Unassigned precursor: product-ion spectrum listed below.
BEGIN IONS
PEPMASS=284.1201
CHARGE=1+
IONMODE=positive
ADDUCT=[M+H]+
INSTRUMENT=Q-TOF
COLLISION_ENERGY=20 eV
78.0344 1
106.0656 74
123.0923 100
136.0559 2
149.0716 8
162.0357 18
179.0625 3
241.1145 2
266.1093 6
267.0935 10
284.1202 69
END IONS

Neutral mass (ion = [M+H]+): 284.1201 - 1.0073 = 283.1128 Da.
Candidates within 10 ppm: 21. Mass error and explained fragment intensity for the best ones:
C13H15F2N3O2 -1.4 ppm, 93%
C16H14FN3O +2.6 ppm, 100%
C13H18FN3OS -9.3 ppm, 92%
Looks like C16H14FN3O is the answer: fragments fit, +2.6 ppm, RDBE 11.
The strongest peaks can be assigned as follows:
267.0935 C16H12FN2O+, loss of ammonia (H3N)
266.1093 C16H13FN3+, loss of water (H2O)
162.0357 C9H5FNO+, loss of C7H10N2
149.0716 C8H9N2O+, loss of C8H6FN
106.0656 C7H8N+, loss of C9H7FN2O
Which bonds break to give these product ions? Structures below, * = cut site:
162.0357 *C(=O)c1cc2c(F)cccc2[nH]1
149.0716 *C(=O)NC(C)c1ccccn1
106.0656 *C(C)c1ccccn1
Conclusion: 4-fluoro-N-[1-(pyridin-2-yl)ethyl]-1H-indole-2-carboxamide, C16H14FN3O, CC(NC(=O)c1cc2c(F)cccc2[nH]1)c1ccccn1.
